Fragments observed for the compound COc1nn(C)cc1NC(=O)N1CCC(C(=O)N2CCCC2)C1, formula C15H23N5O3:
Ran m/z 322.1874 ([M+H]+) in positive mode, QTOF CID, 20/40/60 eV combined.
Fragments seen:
m/z:195.1135 | height:100 | ion:C10H15N2O2+
m/z:98.0607 | height:34 | ion:C5H8NO+
m/z:322.1883 | height:15 | ion:C15H24N5O3+
m/z:84.0817 | height:10 | ion:C5H10N+
m/z:140.1077 | height:9 | ion:C8H14NO+
m/z:169.1342 | height:5 | ion:C9H17N2O+
Collision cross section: 251.6
